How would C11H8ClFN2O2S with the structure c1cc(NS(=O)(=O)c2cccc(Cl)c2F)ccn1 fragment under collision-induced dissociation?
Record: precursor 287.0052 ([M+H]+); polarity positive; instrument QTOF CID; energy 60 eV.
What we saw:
tall, 30-100%	67.042 94.052
medium, 5-30%	93.045 108.984 128.990
short, 0-5%	74.015 96.044
